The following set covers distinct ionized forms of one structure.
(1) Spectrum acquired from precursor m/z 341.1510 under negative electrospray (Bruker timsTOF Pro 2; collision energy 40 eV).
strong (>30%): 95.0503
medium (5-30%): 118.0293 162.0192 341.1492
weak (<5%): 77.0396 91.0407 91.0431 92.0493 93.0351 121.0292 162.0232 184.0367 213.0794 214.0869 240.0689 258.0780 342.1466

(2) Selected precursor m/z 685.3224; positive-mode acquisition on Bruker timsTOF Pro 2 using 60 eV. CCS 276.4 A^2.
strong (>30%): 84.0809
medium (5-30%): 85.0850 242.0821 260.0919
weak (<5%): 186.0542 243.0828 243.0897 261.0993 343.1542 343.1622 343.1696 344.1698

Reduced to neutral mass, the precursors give 342.1583 from 341.1510 as [M-H]-; 342.1576 from 685.3224 as [2M+H]+.
- What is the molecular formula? C19H22N2O4
- Exercise: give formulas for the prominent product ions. from the [2M+H]+ precursor, 260.0919 C14H14NO4+; 242.0821 C14H12NO3+; 84.0809 C5H10N+
- Top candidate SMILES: CCc1ccc(C(=O)Nc2cccc(C(=O)OC3CCNCC3)c2)o1
